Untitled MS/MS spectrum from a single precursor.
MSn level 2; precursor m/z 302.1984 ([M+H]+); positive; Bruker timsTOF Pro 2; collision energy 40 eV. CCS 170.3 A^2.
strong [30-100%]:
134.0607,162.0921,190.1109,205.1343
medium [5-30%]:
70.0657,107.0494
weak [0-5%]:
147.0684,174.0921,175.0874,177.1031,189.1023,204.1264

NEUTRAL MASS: 301.1903
PRECURSOR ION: C16H24N5O+
FRAGMENTS: 205.1343 C12H17N2O+, 162.0921 C10H12NO+, 134.0607 C8H8NO+
FORMULA: C16H23N5O
RDBE: 8
GROUPS: methoxy; tertiary amine; aniline nitrogen; benzene ring; piperazine
NAME: 1-[(4,5-dimethyl-4H-1,2,4-triazol-3-yl)methyl]-4-(3-methoxyphenyl)piperazine
SMILES: COc1cccc(N2CCN(Cc3nnc(C)n3C)CC2)c1
